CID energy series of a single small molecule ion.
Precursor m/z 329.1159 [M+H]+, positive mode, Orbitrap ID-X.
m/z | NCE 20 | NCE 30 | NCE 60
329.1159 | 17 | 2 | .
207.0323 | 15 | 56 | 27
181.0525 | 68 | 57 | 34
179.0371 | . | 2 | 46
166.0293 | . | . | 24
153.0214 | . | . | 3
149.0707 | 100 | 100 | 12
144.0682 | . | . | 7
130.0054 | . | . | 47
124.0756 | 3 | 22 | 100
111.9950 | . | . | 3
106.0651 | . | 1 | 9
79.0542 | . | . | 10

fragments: 207.0323 C10H8ClN2O+; 181.0525 C9H10ClN2+; 179.0371 C9H8ClN2+; 149.0707 C8H9N2O+
formula: C17H17ClN4O
smiles: CCc1nc2ccc(Cl)cn2c1C(=O)NCc1cc(C)ccn1
